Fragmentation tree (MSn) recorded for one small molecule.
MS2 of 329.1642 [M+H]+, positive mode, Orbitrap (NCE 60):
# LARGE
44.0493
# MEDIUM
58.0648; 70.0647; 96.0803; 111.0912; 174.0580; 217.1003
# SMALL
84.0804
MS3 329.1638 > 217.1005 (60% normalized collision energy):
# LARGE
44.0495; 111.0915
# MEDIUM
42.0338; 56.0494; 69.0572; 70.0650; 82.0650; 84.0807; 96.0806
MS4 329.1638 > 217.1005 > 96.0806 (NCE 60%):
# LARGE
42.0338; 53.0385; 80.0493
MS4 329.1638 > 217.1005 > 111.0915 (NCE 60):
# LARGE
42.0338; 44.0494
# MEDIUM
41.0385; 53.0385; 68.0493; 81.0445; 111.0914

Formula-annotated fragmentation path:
C14H25N4O3S+ -(C5H8N2O)-> C9H17N2O2S+ -(C3H7NO2S)-> C6H10N+
C14H25N4O3S+ -(C5H8N2O)-> C9H17N2O2S+ -(C3H6O2S)-> C6H11N2+
- Predicted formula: C14H24N4O3S
- Assigned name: N-(1-{[3-(propan-2-yl)-1,2,4-oxadiazol-5-yl]methyl}piperidin-4-yl)cyclopropanesulfonamide
- Structure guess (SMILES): CC(C)c1noc(CN2CCC(NS(=O)(=O)C3CC3)CC2)n1
